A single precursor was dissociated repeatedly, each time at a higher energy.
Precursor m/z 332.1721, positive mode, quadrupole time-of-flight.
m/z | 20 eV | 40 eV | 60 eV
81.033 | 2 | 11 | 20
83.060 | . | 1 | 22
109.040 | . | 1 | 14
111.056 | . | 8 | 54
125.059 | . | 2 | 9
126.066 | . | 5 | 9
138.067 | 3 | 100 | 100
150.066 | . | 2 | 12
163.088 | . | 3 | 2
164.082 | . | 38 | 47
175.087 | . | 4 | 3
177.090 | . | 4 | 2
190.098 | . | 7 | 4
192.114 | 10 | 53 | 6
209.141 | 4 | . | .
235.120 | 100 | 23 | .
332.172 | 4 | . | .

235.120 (C11H15N4O2+) dominates at low energy and 138.067 (C6H8N3O+) at high energy.
ADDUCT: [M+H]+
FRAGMENTS: 235.120 C11H15N4O2+, 192.114 C10H14N3O+, 164.082 C8H10N3O+, 150.066 C7H8N3O+, 138.067 C6H8N3O+, 111.056 C5H7N2O+, 109.040 C5H5N2O+, 83.060 C4H7N2+
FORMULA: C16H21N5O3
NAME: 3-[(furan-3-yl)methyl]-1-[1-(4-methyl-3-oxo-3,4-dihydropyrazin-2-yl)piperidin-4-yl]urea
SMILES: Cn1ccnc(N2CCC(NC(=O)NCc3ccoc3)CC2)c1=O
